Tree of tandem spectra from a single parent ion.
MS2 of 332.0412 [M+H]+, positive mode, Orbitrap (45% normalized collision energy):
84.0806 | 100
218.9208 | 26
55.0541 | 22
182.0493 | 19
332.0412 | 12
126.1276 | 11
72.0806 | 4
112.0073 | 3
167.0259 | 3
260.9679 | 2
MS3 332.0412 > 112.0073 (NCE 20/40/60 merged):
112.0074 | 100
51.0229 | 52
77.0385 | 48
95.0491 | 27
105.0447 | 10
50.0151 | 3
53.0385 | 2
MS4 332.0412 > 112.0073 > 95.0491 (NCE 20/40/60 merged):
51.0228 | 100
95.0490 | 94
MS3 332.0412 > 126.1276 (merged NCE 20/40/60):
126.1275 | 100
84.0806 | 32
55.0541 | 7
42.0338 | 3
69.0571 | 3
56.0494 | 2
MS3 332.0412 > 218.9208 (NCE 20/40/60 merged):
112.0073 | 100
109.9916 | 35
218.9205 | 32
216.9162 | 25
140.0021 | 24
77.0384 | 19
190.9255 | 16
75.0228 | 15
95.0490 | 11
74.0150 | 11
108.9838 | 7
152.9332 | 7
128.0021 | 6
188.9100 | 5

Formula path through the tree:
C14H20BrClNO+ -(C8H15BrNO)-> C6H5Cl+
C14H20BrClNO+ -(C6H4BrClO)-> C8H16N+
C14H20BrClNO+ -(C7H15N)-> C7H5BrClO+
Formula	C14H19BrClNO
Smiles	Clc1cc(Br)ccc1OCCCCN1CCCC1
